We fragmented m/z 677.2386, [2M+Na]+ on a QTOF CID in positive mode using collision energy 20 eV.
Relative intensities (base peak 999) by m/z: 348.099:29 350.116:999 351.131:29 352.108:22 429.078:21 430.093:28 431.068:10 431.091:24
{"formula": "C14H21N3O4S"}
